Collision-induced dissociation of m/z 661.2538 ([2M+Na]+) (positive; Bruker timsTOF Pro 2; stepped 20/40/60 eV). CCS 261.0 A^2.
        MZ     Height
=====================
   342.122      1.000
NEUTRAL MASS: 319.1321
FORMULA: C19H17N3O2
